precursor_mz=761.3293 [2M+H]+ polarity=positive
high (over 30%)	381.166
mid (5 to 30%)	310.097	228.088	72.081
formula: C19H20N6O3
fragments: 381.166 C19H21N6O3+; 228.088 C11H10N5O+; 72.081 C4H10N+
smiles: O=c1[nH]cnc2c1cnn2-c1ccc(NC(=O)C2CC(=O)N(CCC)C2)cc1
instrument: Bruker timsTOF Pro 2
collision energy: 20/40/60 eV combined
ccs: 274.4
